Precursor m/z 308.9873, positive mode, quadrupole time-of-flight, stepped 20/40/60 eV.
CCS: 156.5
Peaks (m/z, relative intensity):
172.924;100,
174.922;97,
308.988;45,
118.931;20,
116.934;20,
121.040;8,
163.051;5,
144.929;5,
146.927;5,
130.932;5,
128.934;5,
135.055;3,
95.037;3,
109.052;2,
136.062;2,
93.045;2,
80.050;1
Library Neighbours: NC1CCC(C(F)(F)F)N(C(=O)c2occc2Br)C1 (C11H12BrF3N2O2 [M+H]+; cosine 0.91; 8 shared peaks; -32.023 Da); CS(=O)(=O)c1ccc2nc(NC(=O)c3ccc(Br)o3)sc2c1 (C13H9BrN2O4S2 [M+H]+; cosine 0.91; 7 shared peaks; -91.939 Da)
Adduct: [M+H]+
Formula: C12H9BrN2O3
Fragments: 172.924 C5H2BrO2+; 163.051 C8H7N2O2+; 144.929 C4H2BrO+; 128.934 C4H2Br+; 121.040 C6H5N2O+; 116.934 C3H2Br+
Smiles: O=C(c1occc1Br)N1CCOc2ncccc21
